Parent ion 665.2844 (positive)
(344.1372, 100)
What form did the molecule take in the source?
[2M+Na]+
What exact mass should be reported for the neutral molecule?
321.1477
Molecular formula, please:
C19H19N3O2
Fragment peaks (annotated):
344.1372 C19H19N3NaO2+
Instrument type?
Bruker timsTOF Pro 2
Energy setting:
40 eV
Collision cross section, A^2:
246.2
